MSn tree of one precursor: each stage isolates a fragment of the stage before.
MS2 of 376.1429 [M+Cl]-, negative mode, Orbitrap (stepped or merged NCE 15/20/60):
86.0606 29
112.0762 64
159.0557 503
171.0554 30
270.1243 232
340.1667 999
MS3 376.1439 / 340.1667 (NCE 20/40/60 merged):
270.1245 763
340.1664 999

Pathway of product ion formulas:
C19H23ClN3O3-, minus ClH gives C19H22N3O3-
Q: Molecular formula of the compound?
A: C19H23N3O3
Q: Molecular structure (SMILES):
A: CCCC(=O)N1CCCC(C(=O)Nc2cccc3c(=O)[nH]ccc23)C1
